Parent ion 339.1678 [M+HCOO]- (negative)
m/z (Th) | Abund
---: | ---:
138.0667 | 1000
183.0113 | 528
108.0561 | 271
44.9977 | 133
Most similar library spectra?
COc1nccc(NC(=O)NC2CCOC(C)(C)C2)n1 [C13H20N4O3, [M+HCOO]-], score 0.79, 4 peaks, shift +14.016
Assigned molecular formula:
C14H22N4O3
Precursor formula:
C15H23N4O5-
Best-matching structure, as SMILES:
COCc1cc(NC(=O)NC2CCOC(C)(C)C2)ncn1
Instrument:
Orbitrap ID-X
CE:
NCE 60
